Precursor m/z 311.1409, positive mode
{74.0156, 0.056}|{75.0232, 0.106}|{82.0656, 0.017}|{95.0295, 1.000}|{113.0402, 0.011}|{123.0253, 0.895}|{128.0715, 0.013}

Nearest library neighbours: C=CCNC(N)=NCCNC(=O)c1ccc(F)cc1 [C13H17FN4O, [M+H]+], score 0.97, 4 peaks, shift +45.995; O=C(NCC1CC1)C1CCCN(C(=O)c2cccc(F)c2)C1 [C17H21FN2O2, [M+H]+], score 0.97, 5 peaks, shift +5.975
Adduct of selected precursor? [M+H]+
Neutral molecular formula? C15H19FN2O4
What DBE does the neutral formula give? 7
Notes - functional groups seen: carboxylic acid; amide; tertiary amine; benzene ring; morpholine; aryl fluoride
What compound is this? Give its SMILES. c1cc(F)ccc1C(=O)N1CCOC(CN(C)CC(=O)O)C1
Instrument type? Bruker timsTOF Pro 2
CE: 60 eV
Collision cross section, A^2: 167.5
